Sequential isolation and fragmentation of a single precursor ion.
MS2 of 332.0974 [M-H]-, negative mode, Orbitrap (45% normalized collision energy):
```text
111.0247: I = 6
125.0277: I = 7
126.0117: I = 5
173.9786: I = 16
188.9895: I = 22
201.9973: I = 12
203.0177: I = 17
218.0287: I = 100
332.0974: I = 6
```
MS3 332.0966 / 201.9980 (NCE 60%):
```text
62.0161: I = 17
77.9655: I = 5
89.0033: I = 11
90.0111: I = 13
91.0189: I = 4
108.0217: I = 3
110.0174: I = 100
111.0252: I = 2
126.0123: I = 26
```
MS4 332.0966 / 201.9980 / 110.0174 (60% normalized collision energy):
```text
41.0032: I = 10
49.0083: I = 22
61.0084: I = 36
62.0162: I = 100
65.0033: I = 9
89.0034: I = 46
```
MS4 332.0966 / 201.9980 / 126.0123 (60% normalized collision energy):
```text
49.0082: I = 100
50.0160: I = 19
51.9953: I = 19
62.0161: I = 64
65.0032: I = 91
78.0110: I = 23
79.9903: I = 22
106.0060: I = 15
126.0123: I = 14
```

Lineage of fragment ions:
C14H19FNO5S-, minus C7H14O2 gives C7H5FNO3S-, minus CH2NO2S gives C6H3FO-
Formula	C14H20FNO5S
Smiles	CCOc1ccc(S(=O)(=O)NCC2(O)CCOCC2)cc1F
